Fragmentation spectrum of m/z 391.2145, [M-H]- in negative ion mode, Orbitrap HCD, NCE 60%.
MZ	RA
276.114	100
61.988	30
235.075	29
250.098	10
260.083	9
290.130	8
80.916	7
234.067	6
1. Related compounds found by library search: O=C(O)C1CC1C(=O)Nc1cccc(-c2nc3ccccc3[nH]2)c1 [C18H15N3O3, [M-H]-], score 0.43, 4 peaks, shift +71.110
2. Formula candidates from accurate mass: C23H28N4O2 (+1.4 ppm), C23H36OS2 (+2.6 ppm), C20H32ClF3N2 (+3.0 ppm), C15H32N6O4S (+3.1 ppm), C22H32O6 (+4.8 ppm); 28 CHNOPSFCl formulas within 5 ppm
3. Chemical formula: C23H28N4O2
4. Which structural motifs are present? methoxy, tertiary amine, benzene ring, morpholine, pyrimidine
5. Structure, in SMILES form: c1cc(OC)ccc1-c1nc(NC(CC)CN2CCOCC2)c2ccccc2n1
6. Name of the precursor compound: 2-(4-METHOXYPHENYL)-N-[1-(MORPHOLIN-4-YL)BUTAN-2-YL]QUINAZOLIN-4-AMINE
